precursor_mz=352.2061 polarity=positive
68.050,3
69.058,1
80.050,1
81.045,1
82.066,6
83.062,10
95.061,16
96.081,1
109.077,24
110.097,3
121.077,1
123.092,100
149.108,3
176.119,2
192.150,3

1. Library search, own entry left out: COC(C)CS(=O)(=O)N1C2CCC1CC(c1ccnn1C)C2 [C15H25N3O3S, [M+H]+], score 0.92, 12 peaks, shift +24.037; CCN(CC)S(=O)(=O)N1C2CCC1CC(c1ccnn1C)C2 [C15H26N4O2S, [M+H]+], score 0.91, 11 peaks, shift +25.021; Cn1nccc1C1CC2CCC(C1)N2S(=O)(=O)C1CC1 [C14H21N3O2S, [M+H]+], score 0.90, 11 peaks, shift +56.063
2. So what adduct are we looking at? [M+H]+
3. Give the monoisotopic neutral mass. 351.1980
4. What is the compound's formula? C18H29N3O2S
5. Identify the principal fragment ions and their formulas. 192.150 C11H18N3+; 149.108 C9H13N2+; 123.092 C7H11N2+; 109.077 C6H9N2+; 95.061 C5H7N2+; 83.062 C4H7N2+; 82.066 C5H8N+
6. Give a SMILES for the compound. Cn1nccc1C1CC2CCC(C1)N2S(=O)(=O)CCC1CCCC1
7. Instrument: Bruker timsTOF Pro 2
8. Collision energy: 60 eV
9. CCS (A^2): 192.4
